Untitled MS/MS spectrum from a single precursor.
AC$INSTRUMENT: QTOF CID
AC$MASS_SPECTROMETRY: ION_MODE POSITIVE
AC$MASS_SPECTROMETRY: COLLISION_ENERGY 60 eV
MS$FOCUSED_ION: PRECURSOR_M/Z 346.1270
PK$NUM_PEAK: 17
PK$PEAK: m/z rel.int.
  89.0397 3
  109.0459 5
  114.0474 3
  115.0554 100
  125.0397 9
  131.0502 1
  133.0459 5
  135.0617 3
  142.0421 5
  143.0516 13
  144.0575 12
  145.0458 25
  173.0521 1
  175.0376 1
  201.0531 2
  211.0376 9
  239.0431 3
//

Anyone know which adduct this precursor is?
[M+H]+
Which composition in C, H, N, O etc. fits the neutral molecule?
C16H18F3NO4
Canonical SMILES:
CCN(CCC(=O)O)C(=O)C1CC1c1ccccc1OC(F)(F)F
Compound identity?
3-(N-ethyl-1-{2-[2-(trifluoromethoxy)phenyl]cyclopropyl}formamido)propanoic acid
